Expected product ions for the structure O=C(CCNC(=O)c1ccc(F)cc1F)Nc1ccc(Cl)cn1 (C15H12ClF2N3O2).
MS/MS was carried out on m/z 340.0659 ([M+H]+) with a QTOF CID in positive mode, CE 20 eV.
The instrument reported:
129.022:15 141.015:15 170.042:40 183.033:19 212.052:100 340.066:13
CCS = 174.5
